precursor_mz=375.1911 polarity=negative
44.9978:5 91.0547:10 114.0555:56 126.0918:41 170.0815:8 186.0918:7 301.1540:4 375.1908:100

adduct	[M-H]-
neutral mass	376.1998
formula	C20H28N2O5
fragments	301.1540 C17H21N2O3-, 186.0918 C12H12NO-, 170.0815 C8H12NO3-, 126.0918 C7H12NO-, 114.0555 C5H8NO2-, 91.0547 C7H7-, 44.9978 CHO2-
smiles	CCOC(=O)C(CCc1ccccc1)NC(C)C(=O)N1CCCC1C(=O)O
name	enalapril
instrument	Orbitrap ID-X
collision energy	stepped or merged NCE 20/30/60
